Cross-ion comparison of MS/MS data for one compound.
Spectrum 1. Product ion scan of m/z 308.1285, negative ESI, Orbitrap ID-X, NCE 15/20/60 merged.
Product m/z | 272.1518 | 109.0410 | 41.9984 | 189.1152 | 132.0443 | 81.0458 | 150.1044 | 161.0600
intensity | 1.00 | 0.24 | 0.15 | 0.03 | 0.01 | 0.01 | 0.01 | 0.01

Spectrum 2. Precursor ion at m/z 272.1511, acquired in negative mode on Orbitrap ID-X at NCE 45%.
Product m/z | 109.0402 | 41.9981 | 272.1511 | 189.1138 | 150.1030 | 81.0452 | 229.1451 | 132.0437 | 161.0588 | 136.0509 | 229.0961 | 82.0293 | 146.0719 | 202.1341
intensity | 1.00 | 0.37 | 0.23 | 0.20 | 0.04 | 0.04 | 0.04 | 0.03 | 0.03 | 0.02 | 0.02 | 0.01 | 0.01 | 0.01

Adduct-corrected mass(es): 273.1591 from 308.1285 as [M+Cl]-; 273.1584 from 272.1511 as [M-H]-.
- Formula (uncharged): C14H19N5O
- Annotate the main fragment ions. from the [M+Cl]- precursor, 272.1518 C14H18N5O-; 109.0410 C5H5N2O-; 41.9984 CNO-
- Annotation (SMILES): Cc1cc(=O)[nH]c(CNc2cc(CC(C)C)ncn2)n1
